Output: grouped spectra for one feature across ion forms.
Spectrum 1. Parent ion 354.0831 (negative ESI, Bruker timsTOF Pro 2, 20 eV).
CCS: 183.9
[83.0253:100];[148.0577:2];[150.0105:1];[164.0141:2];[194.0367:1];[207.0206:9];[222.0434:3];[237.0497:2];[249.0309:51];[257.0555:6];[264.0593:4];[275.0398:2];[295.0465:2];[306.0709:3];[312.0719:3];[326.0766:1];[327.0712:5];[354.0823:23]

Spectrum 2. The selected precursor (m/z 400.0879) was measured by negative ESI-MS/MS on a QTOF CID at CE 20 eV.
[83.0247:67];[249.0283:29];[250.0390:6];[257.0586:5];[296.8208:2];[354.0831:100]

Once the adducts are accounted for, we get 355.0904 from 354.0831 as [M-H]-, 355.0897 from 400.0879 as [M+HCOO]-.
Based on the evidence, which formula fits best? C16H16ClF2N3O2. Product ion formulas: from the [M-H]- precursor, 327.0712 C15H14ClF2N2O2-, 312.0719 C14H13ClF2N3O-, 257.0555 C13H12ClF2O-, 83.0253 C3H3N2O-. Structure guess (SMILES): FC1(F)CCC(C(=O)NC(c2ccc(Cl)cc2)c2noc(C)n2)C1.
